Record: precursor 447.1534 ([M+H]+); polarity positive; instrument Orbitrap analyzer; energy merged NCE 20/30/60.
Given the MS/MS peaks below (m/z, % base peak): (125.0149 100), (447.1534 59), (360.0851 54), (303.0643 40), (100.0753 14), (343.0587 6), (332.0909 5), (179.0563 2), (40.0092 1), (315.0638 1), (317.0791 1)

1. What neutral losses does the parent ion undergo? C4H9NO (morpholine) to 360.0851
2. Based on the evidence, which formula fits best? C20H23ClN6O4
3. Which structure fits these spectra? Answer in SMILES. Cn1c(=O)n(Cc2ccc(Cl)cc2)c(=O)c2c1nc(CN1CCOCC1)n2CC(N)=O
